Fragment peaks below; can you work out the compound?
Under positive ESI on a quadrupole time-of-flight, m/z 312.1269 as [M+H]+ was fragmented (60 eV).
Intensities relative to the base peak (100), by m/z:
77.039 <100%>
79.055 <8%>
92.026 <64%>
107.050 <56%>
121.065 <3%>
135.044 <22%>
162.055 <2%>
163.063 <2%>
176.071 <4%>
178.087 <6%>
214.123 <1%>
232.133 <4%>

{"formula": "C15H21NO4S", "smiles": "COc1cccc(C(=O)N2CCCC(CS(C)(=O)=O)C2)c1"}
